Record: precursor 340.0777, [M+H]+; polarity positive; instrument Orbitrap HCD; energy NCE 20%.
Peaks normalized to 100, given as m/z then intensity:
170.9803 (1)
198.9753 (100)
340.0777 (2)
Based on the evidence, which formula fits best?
C13H18BrN5O
Structure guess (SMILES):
CCCCn1nnc(NCc2cc(Br)ccc2OC)n1
Compound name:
N-(5-bromo-2-methoxybenzyl)-2-butyl-2H-tetrazol-5-amine
